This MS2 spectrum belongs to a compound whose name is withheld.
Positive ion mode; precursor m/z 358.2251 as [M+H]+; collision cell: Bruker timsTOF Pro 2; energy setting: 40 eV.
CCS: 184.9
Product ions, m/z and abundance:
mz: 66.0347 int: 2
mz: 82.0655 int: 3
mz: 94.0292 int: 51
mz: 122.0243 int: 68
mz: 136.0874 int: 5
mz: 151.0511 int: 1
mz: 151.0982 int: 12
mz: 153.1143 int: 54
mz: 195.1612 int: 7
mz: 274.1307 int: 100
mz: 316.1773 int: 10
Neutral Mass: 357.2165
Precursor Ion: C19H28N5O2+
Fragments: 316.1773 C16H22N5O2+; 274.1307 C13H16N5O2+; 195.1612 C10H19N4+; 153.1143 C7H13N4+; 151.0982 C7H11N4+; 136.0874 C7H10N3+; 122.0243 C6H4NO2+; 94.0292 C5H4NO+
Neutral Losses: C3H6 (propene) to 316.1773
Formula: C19H27N5O2
Rdbe: 9
Groups: amide; pyridine; piperidine
Smiles: CC(C)Oc1cccc(C(=O)N2CCC(c3nncn3C(C)C)CC2)n1
